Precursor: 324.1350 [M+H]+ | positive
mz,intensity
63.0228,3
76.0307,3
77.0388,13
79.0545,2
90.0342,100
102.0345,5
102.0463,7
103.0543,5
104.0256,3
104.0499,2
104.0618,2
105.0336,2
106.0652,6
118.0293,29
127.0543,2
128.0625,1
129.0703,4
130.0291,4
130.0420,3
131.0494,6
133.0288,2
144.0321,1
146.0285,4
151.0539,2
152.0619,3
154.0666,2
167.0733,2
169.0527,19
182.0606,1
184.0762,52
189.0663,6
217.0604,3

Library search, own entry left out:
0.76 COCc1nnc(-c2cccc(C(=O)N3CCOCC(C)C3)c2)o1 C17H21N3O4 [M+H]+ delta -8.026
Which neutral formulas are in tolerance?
C18H17N3O3 (+2.3 ppm), C13H18ClN7O (+4.9 ppm), C16H14FN7 (-5.4 ppm), C10H22ClN7OS (-5.5 ppm), C13H23F2N3S2 (-7.5 ppm); 43 CHNOPSFCl formulas within 10 ppm
Give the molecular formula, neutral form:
C18H17N3O3
Proposed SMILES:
c1(C(=O)N(C)c2ccccc2)cccc(-c2nnc(COC)o2)c1
Compound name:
3-[5-(methoxymethyl)-1,3,4-oxadiazol-2-yl]-N-methyl-N-phenylbenzamide
Instrument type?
Bruker timsTOF Pro 2
CE:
60 eV
CCS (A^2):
179.7
